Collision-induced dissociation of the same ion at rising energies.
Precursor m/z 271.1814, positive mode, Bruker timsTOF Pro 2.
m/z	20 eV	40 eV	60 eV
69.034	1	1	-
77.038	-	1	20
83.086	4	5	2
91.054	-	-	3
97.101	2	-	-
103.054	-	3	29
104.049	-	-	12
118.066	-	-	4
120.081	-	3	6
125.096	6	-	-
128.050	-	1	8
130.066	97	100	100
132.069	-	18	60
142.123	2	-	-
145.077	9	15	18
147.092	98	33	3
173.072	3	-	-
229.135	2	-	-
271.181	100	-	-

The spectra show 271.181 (C17H23N2O+) as the strongest signal at low energy, with 130.066 (C9H8N+) taking its place at high energy.
Give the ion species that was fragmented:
[M+H]+
Formula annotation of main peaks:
147.092 C9H11N2+, 145.077 C9H9N2+, 132.069 C8H8N2+, 130.066 C9H8N+, 104.049 C7H6N+, 77.038 C6H5+
Give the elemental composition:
C17H22N2O
Annotated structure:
C=CCC(C)(C)CC(=O)Nc1c(C)[nH]c2ccccc12
What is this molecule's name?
3,3-dimethyl-N-(2-methyl-1H-indol-3-yl)hex-5-enamide
